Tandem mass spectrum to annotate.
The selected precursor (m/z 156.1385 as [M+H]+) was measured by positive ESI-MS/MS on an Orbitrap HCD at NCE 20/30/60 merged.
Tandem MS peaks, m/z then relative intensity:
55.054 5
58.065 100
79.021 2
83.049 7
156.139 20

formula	C9H17NO
smiles	CC1(C)CC(=O)CC(C)(C)N1
name	Triacetonamine
reported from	Caroxylon tetrandrum, Agelas oroides
